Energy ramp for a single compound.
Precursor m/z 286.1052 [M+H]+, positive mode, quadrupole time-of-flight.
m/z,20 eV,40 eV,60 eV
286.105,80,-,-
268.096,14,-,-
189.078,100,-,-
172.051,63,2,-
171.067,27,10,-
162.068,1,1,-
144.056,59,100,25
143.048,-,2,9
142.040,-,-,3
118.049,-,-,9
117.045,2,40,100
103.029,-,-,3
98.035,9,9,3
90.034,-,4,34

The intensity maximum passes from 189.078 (C9H9N4O+) at low energy to 117.045 (C7H5N2+) at high energy.
1. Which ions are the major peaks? 268.096 C12H10N7O+, 189.078 C9H9N4O+, 172.051 C9H6N3O+, 171.067 C9H7N4+, 144.056 C8H6N3+, 117.045 C7H5N2+, 90.034 C6H4N+
2. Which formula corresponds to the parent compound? C12H11N7O2
3. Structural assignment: O=C(NCc1n[nH]c(=O)[nH]1)c1cccc(-n2cccn2)n1
